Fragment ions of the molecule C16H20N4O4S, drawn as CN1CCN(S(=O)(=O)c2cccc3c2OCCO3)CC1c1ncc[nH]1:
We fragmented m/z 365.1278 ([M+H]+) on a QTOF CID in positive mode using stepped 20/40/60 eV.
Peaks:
s, over 30%: 97.0771 [C5H9N2+] 297.0913 [C13H17N2O4S+] 365.1290 [C16H21N4O4S+]
m, 5 to 30%: 69.0462 [C3H5N2+] 82.0537 [C4H6N2+]
w, up to 5%: 283.0754 [C12H15N2O4S+] 96.0689 [C5H8N2+] 83.0616 [C4H7N2+]
CCS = 179.2
